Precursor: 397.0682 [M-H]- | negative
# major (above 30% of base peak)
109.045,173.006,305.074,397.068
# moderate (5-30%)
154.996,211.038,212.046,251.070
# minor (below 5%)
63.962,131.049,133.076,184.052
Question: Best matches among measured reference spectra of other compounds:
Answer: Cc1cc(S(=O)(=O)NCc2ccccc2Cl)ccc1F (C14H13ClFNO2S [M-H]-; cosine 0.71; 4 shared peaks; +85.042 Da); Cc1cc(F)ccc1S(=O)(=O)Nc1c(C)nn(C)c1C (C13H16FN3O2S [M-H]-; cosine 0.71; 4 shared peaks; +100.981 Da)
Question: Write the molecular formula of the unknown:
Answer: C17H19FN2O4S2
Question: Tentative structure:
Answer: Cc1ccc(N2CCCS2(=O)=O)cc1NS(=O)(=O)c1ccc(F)cc1C
Question: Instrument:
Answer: Orbitrap ID-X
Question: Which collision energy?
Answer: stepped or merged NCE 20/45/60
